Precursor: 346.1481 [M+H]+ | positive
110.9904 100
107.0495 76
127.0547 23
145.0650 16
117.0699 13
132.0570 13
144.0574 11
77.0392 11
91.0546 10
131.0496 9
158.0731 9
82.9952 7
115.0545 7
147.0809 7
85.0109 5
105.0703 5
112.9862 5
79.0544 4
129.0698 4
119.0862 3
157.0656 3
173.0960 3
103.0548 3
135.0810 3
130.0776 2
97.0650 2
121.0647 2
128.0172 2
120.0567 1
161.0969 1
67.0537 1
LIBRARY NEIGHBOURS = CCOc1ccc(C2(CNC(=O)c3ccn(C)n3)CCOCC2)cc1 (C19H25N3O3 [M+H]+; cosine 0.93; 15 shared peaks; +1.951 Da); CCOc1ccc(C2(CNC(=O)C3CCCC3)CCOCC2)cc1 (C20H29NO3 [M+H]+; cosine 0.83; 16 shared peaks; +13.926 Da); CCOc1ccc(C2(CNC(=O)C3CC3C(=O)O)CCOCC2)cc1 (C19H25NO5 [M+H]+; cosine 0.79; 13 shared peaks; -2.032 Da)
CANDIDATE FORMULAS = C19H23NO3S (+2.8 ppm), C16H21F2NO5 (+5.9 ppm), C14H21F2N5OS (-7.7 ppm), C17H22F3NOS (+9.9 ppm); 57 CHNOPSFCl formulas within 10 ppm
FORMULA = C19H23NO3S
DIAGNOSTIC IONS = 77.0392 = phenyl
SMILES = C1CC(CNC(=O)c2cccs2)(c2ccc(OCC)cc2)CCO1
NAME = N-{[4-(4-ethoxyphenyl)oxan-4-yl]methyl}thiophene-2-carboxamide
INSTRUMENT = Bruker timsTOF Pro 2
COLLISION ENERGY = 60 eV
CCS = 183.6
